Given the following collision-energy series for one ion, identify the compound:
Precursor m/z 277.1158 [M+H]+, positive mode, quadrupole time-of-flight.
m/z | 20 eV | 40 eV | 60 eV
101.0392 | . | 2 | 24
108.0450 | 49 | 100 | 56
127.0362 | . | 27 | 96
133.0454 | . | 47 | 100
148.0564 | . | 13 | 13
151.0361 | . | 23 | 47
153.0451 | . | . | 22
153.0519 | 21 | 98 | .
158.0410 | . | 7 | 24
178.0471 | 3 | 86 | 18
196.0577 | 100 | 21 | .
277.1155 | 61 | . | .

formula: C15H14F2N2O
smiles: Cc1[nH]ccc1C(=O)N1CCc2c(F)ccc(F)c2C1
name: 5,8-difluoro-2-(2-methyl-1H-pyrrole-3-carbonyl)-1,2,3,4-tetrahydroisoquinoline
